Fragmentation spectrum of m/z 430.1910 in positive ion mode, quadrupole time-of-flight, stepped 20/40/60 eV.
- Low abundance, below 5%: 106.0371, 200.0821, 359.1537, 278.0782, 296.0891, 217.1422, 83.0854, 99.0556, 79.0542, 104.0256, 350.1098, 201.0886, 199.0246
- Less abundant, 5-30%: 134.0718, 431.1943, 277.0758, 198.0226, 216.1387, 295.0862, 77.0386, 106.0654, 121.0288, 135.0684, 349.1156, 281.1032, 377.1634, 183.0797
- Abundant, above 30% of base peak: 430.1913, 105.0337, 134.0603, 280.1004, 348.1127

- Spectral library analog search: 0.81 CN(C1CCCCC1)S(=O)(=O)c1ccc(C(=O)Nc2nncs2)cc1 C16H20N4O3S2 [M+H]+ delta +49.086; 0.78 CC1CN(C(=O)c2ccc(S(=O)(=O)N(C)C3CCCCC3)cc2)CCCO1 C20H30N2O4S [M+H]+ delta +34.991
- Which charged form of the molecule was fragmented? [M+H]+
- Candidate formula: C21H27N5O3S
- Write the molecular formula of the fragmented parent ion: C21H28N5O3S+
- Fragment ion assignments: 348.1127 C15H18N5O3S+; 280.1004 C14H18NO3S+; 105.0337 C7H5O+
- Which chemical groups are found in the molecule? amide; nitrile; sulfonamide; benzene ring; pyrazole
- Which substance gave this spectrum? N-[1-(2-cyanoethyl)-3-methyl-1H-pyrazol-5-yl]-4-[cyclohexyl(methyl)sulfamoyl]benzamide
- Structure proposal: Cc1cc(NC(=O)c2ccc(S(=O)(=O)N(C)C3CCCCC3)cc2)n(CCC#N)n1
